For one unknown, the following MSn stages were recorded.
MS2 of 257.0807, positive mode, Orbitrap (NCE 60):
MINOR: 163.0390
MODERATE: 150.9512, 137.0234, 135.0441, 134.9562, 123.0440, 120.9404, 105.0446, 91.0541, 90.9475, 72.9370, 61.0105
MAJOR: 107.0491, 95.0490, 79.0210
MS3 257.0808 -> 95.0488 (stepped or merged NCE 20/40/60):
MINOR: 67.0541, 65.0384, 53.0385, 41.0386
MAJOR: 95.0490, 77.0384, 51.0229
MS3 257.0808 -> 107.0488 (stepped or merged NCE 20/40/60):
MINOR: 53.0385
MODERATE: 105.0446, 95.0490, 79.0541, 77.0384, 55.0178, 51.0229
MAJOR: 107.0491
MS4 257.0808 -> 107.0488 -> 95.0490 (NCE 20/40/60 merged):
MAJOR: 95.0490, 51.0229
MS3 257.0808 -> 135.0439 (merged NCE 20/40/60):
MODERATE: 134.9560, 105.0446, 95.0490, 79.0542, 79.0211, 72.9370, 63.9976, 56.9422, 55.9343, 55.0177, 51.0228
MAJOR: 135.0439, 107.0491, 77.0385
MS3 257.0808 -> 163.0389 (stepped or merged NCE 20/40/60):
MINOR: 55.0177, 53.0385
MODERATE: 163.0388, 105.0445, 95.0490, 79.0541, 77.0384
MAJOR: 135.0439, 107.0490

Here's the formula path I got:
C15H13O4+ -(C9H6O3)-> C6H7O+
C15H13O4+ -(C8H6O3)-> C7H7O+ -(C)-> C6H7O+
C15H13O4+ -(C7H6O2)-> C8H7O2+
C15H13O4+ -(C6H6O)-> C9H7O3+
{"adduct": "[M+H]+", "formula": "C15H12O4", "class": "Isoflavonoids / Isoflavans", "smiles": "c1cc(O)ccc1C1COc2cc(O)ccc2C1=O", "name": "dihydrodaidzein", "main_family": "Fabaceae"}
